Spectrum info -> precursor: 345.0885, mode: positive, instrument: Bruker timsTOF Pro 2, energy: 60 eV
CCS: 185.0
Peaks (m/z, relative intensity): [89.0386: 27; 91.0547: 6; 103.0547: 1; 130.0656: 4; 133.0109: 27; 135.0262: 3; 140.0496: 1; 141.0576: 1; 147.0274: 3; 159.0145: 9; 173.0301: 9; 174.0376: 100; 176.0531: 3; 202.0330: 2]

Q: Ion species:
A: [M+H]+
Q: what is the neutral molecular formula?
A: C15H15F3N2O2S
Q: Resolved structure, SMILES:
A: Cc1nc(-c2cccc(C(=O)NCCC(O)C(F)(F)F)c2)cs1
